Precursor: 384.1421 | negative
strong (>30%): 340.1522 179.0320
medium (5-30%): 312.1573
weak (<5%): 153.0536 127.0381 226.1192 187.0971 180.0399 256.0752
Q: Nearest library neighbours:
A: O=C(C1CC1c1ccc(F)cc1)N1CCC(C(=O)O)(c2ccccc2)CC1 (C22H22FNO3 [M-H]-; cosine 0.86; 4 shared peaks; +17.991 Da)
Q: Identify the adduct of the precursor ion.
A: [M-H]-
Q: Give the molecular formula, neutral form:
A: C22H21F2NO3
Q: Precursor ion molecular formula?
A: C22H20F2NO3-
Q: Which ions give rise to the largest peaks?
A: 340.1522 C21H20F2NO-, 312.1573 C20H20F2N-, 179.0320 C10H5F2O-, 153.0536 C9H7F2-, 127.0381 C7H5F2-
Q: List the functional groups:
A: carboxylic acid, amide, benzene ring, piperidine, aryl fluoride
Q: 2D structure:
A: c1(F)cc(C2CC2C(=O)N2CCC(C(=O)O)(c3ccccc3)CC2)ccc1F
Q: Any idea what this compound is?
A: 1-[2-(3,4-difluorophenyl)cyclopropanecarbonyl]-4-phenylpiperidine-4-carboxylic acid
Q: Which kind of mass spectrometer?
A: Bruker timsTOF Pro 2
Q: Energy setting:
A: 20 eV
Q: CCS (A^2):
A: 210.4
